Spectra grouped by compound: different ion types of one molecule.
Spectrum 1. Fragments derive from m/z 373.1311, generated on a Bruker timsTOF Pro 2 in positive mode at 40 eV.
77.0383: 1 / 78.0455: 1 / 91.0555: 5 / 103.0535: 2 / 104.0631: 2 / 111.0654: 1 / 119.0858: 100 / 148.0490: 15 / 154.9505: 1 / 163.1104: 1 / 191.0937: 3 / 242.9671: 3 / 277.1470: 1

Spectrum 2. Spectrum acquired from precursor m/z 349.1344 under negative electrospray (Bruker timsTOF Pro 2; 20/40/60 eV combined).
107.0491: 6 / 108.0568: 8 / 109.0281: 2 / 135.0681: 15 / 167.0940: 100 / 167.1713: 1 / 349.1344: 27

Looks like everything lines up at 350.1419 from 373.1311 as [M+Na]+, 350.1417 from 349.1344 as [M-H]- neutral.
1. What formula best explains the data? C16H22N4O3S
2. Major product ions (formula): from the [M-H]- precursor, 167.0940 C7H11N4O-, 135.0681 C6H7N4-, 108.0568 C5H6N3-
3. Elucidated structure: COC1CN(S(=O)(=O)Cc2c(C)cccc2C)CC1c1c[nH]nn1
